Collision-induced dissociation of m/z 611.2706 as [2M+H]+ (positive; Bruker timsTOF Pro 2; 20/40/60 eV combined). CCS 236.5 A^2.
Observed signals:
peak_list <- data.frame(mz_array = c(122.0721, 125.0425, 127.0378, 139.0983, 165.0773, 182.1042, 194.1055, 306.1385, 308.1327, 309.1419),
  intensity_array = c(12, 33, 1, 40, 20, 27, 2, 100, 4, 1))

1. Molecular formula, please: C14H19N5OS
2. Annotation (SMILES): C1CCc2nnc(CNC(=O)NCc3ccc(CC)s3)n21
3. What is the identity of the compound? 3-[(5-ethylthiophen-2-yl)methyl]-1-({5H,6H,7H-pyrrolo[2,1-c][1,2,4]triazol-3-yl}methyl)urea
